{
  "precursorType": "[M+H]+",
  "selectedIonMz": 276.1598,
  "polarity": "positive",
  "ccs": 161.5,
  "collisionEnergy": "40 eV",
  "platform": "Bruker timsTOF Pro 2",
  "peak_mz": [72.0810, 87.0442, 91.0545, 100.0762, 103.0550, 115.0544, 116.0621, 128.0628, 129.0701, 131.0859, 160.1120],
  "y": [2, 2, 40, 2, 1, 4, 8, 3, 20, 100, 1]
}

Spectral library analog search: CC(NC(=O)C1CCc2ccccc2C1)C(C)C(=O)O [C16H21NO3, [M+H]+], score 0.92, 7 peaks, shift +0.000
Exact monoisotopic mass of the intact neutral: 275.1521
Formula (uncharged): C16H21NO3
The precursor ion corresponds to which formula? C16H22NO3+
The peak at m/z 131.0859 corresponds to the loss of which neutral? C6H11NO3
Do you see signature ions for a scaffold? 91.0545 = benzyl/tropylium
Propose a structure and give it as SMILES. CN(CC1CCc2ccccc21)C(=O)C(C)(C)C(=O)O
